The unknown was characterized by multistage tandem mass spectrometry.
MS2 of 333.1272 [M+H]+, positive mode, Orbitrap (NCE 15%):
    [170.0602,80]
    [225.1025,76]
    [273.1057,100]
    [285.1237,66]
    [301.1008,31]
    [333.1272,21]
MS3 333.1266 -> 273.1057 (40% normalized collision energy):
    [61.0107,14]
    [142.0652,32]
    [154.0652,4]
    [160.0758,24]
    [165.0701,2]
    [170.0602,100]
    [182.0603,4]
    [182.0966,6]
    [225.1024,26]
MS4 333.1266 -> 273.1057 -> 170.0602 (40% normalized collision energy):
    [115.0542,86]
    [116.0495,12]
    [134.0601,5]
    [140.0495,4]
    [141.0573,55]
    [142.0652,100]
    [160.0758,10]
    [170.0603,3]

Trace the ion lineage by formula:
C17H21N2O3S+ -(C2H4O2)-> C15H17N2OS+ -(C4H9NS)-> C11H8NO+
Which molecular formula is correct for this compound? C17H20N2O3S
Any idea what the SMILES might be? COC(=O)C(CCSC)NC(=O)c1cccc(-n2cccc2)c1
